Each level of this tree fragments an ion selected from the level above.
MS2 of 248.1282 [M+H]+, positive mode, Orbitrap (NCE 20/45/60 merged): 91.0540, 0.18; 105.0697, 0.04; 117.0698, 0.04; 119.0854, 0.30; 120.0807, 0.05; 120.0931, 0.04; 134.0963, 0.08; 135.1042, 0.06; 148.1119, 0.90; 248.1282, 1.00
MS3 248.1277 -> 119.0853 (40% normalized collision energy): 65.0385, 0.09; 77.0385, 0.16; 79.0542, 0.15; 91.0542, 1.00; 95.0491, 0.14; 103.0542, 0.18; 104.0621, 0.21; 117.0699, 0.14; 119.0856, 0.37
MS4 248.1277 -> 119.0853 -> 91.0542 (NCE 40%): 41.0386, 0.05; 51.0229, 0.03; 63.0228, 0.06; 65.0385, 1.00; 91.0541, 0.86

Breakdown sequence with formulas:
C14H18NO3+ -(C5H7NO3)-> C9H11+ -(C2H4)-> C7H7+
What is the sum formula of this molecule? C14H17NO3
Proposed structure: C1(=O)CC(C(=O)O)CN1c1c(C)cc(C)cc1C
